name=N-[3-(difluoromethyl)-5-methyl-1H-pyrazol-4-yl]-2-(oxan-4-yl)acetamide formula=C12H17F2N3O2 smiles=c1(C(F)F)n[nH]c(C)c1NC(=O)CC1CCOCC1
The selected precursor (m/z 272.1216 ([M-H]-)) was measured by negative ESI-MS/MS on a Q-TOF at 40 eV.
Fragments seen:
ion 71.0143: 7
ion 83.0507: 4 C5H7O-
ion 106.0172: 4 C5H2N2O-
ion 107.0503: 3 C7H7O-
ion 109.0663: 4 C7H9O-
ion 119.0490: 5
ion 139.0765: 55
ion 146.0357: 7 C7H4N3O-
ion 147.0440: 100
ion 232.1090: 16 C12H14N3O2-
CCS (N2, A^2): 159.9
